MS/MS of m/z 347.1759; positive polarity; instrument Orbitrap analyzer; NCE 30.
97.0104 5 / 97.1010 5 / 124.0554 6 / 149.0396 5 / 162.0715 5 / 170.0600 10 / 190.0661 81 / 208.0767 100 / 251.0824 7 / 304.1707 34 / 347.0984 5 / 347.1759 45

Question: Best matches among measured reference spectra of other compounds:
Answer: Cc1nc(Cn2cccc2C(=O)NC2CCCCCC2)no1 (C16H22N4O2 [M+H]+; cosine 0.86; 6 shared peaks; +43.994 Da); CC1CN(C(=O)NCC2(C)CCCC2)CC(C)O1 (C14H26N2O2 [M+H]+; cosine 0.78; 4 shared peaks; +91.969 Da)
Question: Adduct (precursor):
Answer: [M+H]+
Question: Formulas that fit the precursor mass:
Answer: C16H28Cl2N4 (-1.4 ppm), C19H23FN2O3 (-1.9 ppm), C12H20F2N8O2 (+2.6 ppm), C19H26ClF3 (+3.2 ppm); 28 CHNOPSFCl formulas within 5 ppm
Question: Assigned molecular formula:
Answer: C19H23FN2O3
Question: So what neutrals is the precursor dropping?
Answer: CHNO (isocyanic acid) to 304.1707
Question: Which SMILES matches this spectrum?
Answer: CC1=C(C(=O)OCC2CCCCC2)C(c2ccccc2F)NC(=O)N1
Question: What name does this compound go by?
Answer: cyclohexylmethyl 4-(2-fluorophenyl)-6-methyl-2-oxo-1,2,3,4-tetrahydro-5-pyrimidinecarboxylate
